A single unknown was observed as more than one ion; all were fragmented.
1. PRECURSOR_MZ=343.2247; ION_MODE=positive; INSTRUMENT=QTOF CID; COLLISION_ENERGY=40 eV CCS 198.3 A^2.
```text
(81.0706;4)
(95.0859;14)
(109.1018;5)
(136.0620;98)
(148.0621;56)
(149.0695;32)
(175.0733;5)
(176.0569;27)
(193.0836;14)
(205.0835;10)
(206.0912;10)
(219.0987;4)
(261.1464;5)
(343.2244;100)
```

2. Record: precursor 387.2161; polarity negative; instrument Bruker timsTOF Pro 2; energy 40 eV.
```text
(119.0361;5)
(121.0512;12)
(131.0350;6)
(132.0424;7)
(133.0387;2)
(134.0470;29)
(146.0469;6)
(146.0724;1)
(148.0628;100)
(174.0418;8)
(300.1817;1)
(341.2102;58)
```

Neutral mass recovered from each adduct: 342.2174 from 343.2247 as [M+H]+, 342.2179 from 387.2161 as [M+HCOO]-.
formula: C18H26N6O
fragments: from the [M+HCOO]- precursor, 341.2102 C18H25N6O-; 174.0418 C7H4N5O-; 148.0628 C6H6N5-; 134.0470 C5H4N5-; 121.0512 C5H5N4-
smiles: CC1(C)C2CCC(CCNC(=O)Cn3cnc4c(N)ncnc43)C1C2
